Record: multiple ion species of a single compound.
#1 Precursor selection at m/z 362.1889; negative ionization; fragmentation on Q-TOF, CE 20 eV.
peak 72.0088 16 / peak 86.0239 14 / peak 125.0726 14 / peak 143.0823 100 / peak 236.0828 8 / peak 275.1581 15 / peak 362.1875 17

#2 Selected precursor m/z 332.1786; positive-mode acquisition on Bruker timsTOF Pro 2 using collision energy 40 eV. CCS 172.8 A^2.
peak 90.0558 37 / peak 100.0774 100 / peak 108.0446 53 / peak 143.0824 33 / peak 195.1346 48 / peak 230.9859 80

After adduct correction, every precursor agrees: 363.1962 from 362.1889 as [M-H]-; 363.1975 from 332.1786 as [M+H-CH3OH]+.
Question: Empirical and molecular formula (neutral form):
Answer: C16H27F2N3O4
Question: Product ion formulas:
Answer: from the [M+H-CH3OH]+ precursor, 143.0824 C6H11N2O2+; 108.0446 C6H6NO+; 100.0774 C5H10NO+; 90.0558 C3H8NO2+
Question: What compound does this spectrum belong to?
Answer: N4-{[4-(difluoromethyl)-1-methoxycyclohexyl]methyl}-6-methylmorpholine-2,4-dicarboxamide
Question: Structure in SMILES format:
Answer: COC1(CNC(=O)N2CC(C)OC(C(N)=O)C2)CCC(C(F)F)CC1
